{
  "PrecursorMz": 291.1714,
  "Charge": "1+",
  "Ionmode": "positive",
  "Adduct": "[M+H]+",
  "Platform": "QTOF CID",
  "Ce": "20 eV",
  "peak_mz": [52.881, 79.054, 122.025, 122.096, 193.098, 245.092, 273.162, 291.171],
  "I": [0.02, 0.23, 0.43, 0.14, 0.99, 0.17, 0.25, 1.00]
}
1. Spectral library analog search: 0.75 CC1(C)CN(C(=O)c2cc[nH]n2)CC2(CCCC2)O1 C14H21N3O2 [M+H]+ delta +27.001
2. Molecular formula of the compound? C16H22N2O3
3. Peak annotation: 273.162 C16H21N2O2+; 193.098 C10H13N2O2+; 122.096 C8H12N+; 122.025 C6H4NO2+; 79.054 C6H7+
4. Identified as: 4-{7,7-dimethyl-6-oxa-9-azaspiro[4.5]decane-9-carbonyl}-1,2-dihydropyridin-2-one
5. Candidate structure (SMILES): c1(=O)cc(C(=O)N2CC(C)(C)OC3(CCCC3)C2)cc[nH]1
